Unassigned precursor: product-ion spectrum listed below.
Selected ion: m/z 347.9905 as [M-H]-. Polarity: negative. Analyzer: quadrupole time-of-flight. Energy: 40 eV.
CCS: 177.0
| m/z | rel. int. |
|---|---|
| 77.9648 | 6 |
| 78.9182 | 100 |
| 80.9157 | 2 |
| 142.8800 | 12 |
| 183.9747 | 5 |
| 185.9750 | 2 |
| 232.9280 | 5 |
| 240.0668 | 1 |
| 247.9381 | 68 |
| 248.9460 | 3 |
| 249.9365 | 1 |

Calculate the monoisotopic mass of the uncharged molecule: 348.9983. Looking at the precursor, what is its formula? C12H15BrNO4S-. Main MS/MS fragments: 247.9381 C7H7BrNO2S-, 78.9182 Br-, 77.9648 NO2S-. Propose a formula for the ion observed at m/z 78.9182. Br-. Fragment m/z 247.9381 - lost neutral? C5H8O2. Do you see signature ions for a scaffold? 78.9182 = bromide. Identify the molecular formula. C12H16BrNO4S. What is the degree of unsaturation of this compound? 5. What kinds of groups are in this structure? carboxylic acid, sulfonamide, benzene ring, aryl bromide. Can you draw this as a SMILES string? Cc1ccc(Br)c(S(=O)(=O)NC(C(=O)O)C(C)C)c1. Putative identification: (2S)-2-(2-bromo-5-methylbenzenesulfonamido)-3-methylbutanoic acid.
